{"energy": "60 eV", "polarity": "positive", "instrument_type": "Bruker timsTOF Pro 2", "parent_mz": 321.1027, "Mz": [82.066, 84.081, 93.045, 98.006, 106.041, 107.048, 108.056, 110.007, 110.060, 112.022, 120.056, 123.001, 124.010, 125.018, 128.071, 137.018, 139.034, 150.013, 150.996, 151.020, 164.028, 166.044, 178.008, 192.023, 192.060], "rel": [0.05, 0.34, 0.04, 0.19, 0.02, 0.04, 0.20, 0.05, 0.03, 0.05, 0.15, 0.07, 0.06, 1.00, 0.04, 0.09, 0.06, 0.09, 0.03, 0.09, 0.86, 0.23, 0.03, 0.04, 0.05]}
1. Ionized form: [M+H]+
2. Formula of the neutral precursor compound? C14H16N4O3S
3. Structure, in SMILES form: Cn1cc(-c2ncc(C(=O)N3CCCC(C(=O)O)C3)s2)cn1
